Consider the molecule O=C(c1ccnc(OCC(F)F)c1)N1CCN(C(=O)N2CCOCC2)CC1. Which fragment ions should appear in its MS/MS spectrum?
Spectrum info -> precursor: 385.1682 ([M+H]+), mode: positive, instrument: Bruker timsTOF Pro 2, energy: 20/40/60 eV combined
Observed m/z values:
385.1692;999 (C17H23F2N4O4+), 298.1004;31 (C13H14F2N3O3+), 186.0367;255 (C8H6F2NO2+), 160.0572;58 (C7H8F2NO+), 158.0418;50 (C7H6F2NO+), 122.0241;28 (C6H4NO2+), 114.0552;206 (C5H8NO2+), 70.0287;89 (C3H4NO+).
Ion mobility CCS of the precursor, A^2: 185.7
